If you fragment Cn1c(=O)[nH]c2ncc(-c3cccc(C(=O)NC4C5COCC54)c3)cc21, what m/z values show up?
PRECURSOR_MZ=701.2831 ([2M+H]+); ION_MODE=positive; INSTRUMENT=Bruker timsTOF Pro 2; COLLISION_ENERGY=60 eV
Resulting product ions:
Low: 100.1229,127.0772,164.0485,187.0852. Mid: 83.0501. High: 252.0798,351.1438.
CCS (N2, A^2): 278.0
